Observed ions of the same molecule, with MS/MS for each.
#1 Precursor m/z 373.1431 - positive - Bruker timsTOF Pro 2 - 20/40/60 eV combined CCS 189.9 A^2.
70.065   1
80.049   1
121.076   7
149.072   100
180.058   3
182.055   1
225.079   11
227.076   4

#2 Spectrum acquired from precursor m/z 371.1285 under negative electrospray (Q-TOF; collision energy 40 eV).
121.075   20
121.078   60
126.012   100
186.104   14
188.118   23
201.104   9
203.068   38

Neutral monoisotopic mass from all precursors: 372.1358 from 373.1431 as [M+H]+; 372.1358 from 371.1285 as [M-H]-.
Formula	C19H21ClN4O2
Fragments	from the [M-H]- precursor, 201.104 C12H13N2O-, 188.118 C11H14N3-, 186.104 C11H12N3-, 126.012 C6H5ClN-
Smiles	C1(NC(=O)Nc2ccc(C)nc2C)CCCN(c2ccccc2Cl)C1=O
